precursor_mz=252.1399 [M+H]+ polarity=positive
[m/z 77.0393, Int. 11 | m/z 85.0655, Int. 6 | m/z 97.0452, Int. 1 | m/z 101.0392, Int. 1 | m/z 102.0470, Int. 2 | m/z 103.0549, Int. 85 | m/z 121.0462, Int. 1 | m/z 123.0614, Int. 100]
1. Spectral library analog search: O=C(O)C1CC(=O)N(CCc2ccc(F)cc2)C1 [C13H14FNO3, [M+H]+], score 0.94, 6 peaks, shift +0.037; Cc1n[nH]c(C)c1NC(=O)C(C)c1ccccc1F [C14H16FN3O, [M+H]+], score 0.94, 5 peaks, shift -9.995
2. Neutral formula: C14H18FNO2
3. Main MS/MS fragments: 123.0614 C8H8F+; 85.0655 C5H9O+
4. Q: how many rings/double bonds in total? 6
5. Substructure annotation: amide, benzene ring, aryl fluoride
6. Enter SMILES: c1cc(C(C)NC(=O)C2CCOCC2)ccc1F
7. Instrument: Bruker timsTOF Pro 2
8. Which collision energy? 40 eV
9. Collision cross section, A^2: 158.4
